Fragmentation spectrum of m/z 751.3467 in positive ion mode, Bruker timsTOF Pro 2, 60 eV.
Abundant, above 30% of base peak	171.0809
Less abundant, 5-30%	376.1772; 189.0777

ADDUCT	[2M+H]+
FORMULA	C21H21N5O2
FRAGMENTS	376.1772 C21H22N5O2+; 189.0777 C9H9N4O+; 171.0809 C12H11O+
GROUPS	amide, methoxy, benzene ring, pyrazole
SMILES	c1c(C(=O)NCc2ccc3cc(OC)ccc3c2)c(-c2cnn(C)c2)nn1C
